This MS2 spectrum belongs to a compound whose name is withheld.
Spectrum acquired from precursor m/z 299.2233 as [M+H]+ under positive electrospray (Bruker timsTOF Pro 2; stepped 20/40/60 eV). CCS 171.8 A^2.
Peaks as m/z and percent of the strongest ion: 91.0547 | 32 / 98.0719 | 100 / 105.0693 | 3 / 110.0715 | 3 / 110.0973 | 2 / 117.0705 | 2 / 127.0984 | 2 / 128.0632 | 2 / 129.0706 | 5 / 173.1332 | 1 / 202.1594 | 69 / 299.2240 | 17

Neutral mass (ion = [M+H]+): 299.2233 - 1.0073 = 298.2160 Da.
With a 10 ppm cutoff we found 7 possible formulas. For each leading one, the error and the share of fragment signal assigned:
C18H26N4 +0.9 ppm, 99%
C8H24F2N10 +2.3 ppm, 5%
C15H27FN4O -2.9 ppm, 65%
C18H31FS +10.0 ppm, 14%
On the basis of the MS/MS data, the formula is C18H26N4 (+0.9 ppm; 8 rings and double bonds).
My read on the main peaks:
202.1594 C14H20N+, loss of C4H7N3
129.0706 C10H9+, loss of C8H18N4
110.0715 C5H8N3+, loss of C13H19N
98.0719 C4H8N3+, loss of C14H19N
91.0547 C7H7+, loss of C11H20N4; benzyl/tropylium
The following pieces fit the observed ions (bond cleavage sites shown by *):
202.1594 *CNC1CCCCC1Cc1ccccc1
129.0706 *CCC(*)Cc1ccccc1
110.0715 *Cc1nnc(C)n1C
98.0719 *c1nnc(C)n1C
So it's Cc1nnc(CNC2CCCCC2Cc2ccccc2)n1C, which fits C18H26N4.
